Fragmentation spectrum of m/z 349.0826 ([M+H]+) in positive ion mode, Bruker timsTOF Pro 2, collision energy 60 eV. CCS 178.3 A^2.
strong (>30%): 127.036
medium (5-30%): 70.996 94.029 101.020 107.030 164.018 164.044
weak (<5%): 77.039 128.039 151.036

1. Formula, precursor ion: C17H15F2N2O2S+
2. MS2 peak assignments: 127.036 C7H5F2+
3. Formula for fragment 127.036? C7H5F2+
4. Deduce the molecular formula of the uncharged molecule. C17H14F2N2O2S
5. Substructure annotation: amide; benzene ring; furan; thiazole; aryl fluoride
6. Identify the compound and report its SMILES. CN(Cc1ccc(F)c(F)c1)C(=O)Cc1csc(-c2ccoc2)n1
